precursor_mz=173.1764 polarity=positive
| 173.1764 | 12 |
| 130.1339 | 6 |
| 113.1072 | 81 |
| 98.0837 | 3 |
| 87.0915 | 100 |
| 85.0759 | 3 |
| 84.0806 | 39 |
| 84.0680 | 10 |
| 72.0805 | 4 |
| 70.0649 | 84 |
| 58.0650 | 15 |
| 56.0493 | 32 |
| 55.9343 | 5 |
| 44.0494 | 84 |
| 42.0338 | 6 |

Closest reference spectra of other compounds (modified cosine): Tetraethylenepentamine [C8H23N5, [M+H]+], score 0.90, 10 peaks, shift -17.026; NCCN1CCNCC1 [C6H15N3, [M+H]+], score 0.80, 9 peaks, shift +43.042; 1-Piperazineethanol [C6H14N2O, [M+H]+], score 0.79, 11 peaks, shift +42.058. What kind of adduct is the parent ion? [M+H]+. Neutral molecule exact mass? 172.1688. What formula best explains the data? C8H20N4. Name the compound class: Organonitrogen compounds / Amines. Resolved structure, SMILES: C1CNCCNCCNCCN1. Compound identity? Cyclen. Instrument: Orbitrap ID-X. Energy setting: NCE 45%.
